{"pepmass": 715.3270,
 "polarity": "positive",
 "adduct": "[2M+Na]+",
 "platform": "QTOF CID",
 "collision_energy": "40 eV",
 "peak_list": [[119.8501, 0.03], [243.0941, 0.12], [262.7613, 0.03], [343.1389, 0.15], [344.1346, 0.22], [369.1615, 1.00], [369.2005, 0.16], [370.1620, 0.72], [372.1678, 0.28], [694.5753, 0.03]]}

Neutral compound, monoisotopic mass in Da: 346.1693. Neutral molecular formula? C19H23FN2O3.
